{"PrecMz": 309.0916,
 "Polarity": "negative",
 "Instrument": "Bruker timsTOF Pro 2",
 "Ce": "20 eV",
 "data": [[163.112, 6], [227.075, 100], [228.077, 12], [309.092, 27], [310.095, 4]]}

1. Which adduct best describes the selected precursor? [M-H]-
2. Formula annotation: C14H18N2O4S
3. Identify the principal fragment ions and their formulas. 227.075 C11H15O3S-, 163.112 C11H15O-
4. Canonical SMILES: COc1cc(C)c(S(=O)(=O)Nc2ccon2)cc1C(C)C
5. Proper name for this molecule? 4-methoxy-2-methyl-N-(1,2-oxazol-3-yl)-5-(propan-2-yl)benzene-1-sulfonamide
